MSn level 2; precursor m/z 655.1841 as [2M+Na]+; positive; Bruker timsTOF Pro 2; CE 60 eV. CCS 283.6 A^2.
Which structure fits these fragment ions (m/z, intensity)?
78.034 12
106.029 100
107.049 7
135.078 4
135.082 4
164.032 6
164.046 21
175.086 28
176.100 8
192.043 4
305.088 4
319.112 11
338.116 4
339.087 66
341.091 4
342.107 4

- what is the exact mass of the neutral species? 316.0972
- What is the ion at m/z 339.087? C15H13FN4NaO3+
- State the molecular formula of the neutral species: C15H13FN4O3
- Resolved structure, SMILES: Cc1ccc(NC(=O)Cn2c(=O)c(C#N)cn(C)c2=O)c(F)c1
